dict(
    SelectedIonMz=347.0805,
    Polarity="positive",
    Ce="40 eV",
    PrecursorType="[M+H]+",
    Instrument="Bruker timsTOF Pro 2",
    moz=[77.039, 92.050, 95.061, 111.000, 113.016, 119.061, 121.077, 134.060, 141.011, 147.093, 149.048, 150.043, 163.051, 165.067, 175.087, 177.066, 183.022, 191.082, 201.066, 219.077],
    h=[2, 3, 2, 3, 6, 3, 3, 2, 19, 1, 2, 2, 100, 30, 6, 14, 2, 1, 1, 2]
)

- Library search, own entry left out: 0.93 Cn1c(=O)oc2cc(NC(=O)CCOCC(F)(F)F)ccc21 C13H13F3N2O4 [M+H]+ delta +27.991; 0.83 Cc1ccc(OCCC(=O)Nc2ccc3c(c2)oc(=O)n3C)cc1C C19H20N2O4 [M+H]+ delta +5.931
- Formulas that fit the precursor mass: C16H20Cl2O4 (-1.9 ppm), C17H15ClN2O4 (+3.4 ppm), C12H16Cl2N6O2 (+5.9 ppm), C12H13ClF2N6O2 (-7.0 ppm); 112 CHNOPSFCl formulas within 10 ppm
- Identify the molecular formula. C17H15ClN2O4
- Precursor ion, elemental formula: C17H16ClN2O4+
- Fragment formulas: 165.067 C8H9N2O2+, 163.051 C8H7N2O2+, 141.011 C7H6ClO+
- Top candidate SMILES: o1c(=O)n(C)c2ccc(NC(=O)CCOc3ccccc3Cl)cc12
